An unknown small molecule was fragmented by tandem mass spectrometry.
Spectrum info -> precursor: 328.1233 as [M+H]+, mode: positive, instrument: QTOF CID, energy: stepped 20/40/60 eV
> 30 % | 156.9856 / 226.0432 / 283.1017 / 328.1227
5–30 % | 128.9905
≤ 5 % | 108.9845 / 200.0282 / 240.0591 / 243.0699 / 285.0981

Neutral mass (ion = [M+H]+): 328.1233 - 1.0073 = 327.1160 Da.
50 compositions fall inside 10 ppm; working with C15H19ClFN3O2 (+3.2 ppm; RDBE 7).
Fragment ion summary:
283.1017 C14H17ClFN2O+, loss of formamide (or NH3 + CO) (CH3NO)
240.0591 C12H12ClFNO+, loss of C3H8N2O
226.0432 C11H10ClFNO+, loss of C4H10N2O
200.0282 C9H8ClFNO+, loss of C6H12N2O
156.9856 C7H3ClFO+, loss of C8H17N3O
128.9905 C6H3ClF+, loss of C9H17N3O2
Structural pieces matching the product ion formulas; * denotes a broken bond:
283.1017 *C(C)(C)N1CCN(C(=O)c2c(F)cccc2Cl)CC1
226.0432 *CCN(CC*)C(=O)c1c(F)cccc1Cl
156.9856 *C(=O)c1c(F)cccc1Cl
128.9905 *c1c(F)cccc1Cl
Identified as CC(C)(C(N)=O)N1CCN(C(=O)c2c(F)cccc2Cl)CC1 (molecular formula C15H19ClFN3O2).
Closely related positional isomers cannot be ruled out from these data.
